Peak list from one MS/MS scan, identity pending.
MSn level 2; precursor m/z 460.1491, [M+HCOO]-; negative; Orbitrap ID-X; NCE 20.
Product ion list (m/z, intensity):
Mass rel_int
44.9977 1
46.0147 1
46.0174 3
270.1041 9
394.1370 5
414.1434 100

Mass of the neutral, [M+HCOO]- basis: 460.1491 - 44.9982 = 415.1509 Da
Formula: C22H20F3N3O2, +0.3 ppm, RDBE 13 (one of 72 candidates at 5 ppm).
Fragment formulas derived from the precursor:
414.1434 C22H19F3N3O2-, loss of formic acid from the adduct (CH2O2)
394.1370 C22H18F2N3O2-, loss of CH3FO2
Confirmed: O=C(Cc1c[nH]c2ccc(F)cc12)NC1CCCN(Cc2ccc(F)cc2F)C1=O (C22H20F3N3O2).
